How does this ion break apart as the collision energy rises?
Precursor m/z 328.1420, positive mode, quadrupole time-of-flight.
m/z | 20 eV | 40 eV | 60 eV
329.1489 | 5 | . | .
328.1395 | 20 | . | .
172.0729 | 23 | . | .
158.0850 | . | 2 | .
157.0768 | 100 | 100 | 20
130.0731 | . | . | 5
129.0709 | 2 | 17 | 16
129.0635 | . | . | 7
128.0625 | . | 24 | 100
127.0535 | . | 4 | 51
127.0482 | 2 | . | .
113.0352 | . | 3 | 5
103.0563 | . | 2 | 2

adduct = [M+H]+
formula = C16H17N5O3
name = 2-(2,5-dioxoimidazolidin-1-yl)-N-methyl-N-[(5-phenyl-1H-pyrazol-3-yl)methyl]acetamide
smiles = CN(Cc1cc(-c2ccccc2)[nH]n1)C(=O)CN1C(=O)CNC1=O
